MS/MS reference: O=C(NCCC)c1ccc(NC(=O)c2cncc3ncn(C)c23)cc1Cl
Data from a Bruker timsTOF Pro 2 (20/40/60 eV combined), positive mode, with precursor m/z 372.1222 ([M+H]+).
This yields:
Mz 105.0452 i 45
Mz 117.0327 i 45
Mz 132.0560 i 596 assignment C7H6N3+
Mz 134.0715 i 61 assignment C7H8N3+
Mz 160.0510 i 1000 assignment C8H6N3O+
Mz 313.0491 i 676 assignment C15H10ClN4O2+
Mz 372.1224 i 430 assignment C18H19ClN5O2+
CCS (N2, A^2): 190.6
